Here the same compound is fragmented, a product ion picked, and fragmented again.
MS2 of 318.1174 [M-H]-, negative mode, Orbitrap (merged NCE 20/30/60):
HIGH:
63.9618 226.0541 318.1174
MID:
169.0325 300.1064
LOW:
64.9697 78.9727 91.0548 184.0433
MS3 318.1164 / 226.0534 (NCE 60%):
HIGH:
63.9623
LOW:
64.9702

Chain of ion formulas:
C17H20NO3S-, minus C7H8 gives C10H12NO3S-
{"formula": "C17H21NO3S", "smiles": "Cc1cccc(CS(=O)(=O)NCC(O)Cc2ccccc2)c1"}
